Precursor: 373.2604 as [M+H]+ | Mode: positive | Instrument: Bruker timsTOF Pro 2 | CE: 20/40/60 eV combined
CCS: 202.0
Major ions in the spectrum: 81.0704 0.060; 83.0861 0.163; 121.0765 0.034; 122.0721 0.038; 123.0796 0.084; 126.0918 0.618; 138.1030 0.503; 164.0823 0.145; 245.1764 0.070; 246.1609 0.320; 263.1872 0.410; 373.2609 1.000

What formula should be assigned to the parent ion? C21H33N4O2+. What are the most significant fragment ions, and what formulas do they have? 263.1872 C14H23N4O+, 246.1609 C14H20N3O+, 138.1030 C7H12N3+, 126.0918 C7H12NO+, 83.0861 C6H11+. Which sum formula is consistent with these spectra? C21H32N4O2. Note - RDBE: 8. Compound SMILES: CC(C)c1ncc(NC(=O)C2CCC(NC(=O)CC3CCCC3)CC2)cn1.
